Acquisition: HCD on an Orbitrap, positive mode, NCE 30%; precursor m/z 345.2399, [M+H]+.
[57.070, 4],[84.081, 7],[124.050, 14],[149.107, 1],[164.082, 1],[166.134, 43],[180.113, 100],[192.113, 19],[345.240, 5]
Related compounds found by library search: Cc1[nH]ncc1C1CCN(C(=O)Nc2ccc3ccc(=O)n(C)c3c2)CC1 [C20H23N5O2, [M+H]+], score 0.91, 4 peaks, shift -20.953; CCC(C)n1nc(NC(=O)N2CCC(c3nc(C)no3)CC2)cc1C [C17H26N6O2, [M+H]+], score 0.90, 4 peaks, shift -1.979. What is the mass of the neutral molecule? 344.2325. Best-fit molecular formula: C18H28N6O. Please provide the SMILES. Cc1c(NC(=O)N2CCC(c3ccnn3C)CC2)cnn1CC(C)C.
